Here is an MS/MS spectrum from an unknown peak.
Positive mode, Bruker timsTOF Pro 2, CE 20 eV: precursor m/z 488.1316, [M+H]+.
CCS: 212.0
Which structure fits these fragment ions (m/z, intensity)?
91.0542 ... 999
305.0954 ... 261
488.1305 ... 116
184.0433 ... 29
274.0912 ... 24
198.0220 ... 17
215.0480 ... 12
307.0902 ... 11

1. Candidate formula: C23H25N3O5S2
2. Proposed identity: 5-(benzylsulfamoyl)-2-methyl-N-[1-(4-sulfamoylphenyl)ethyl]benzamide
3. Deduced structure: Cc1ccc(S(=O)(=O)NCc2ccccc2)cc1C(=O)NC(C)c1ccc(S(N)(=O)=O)cc1
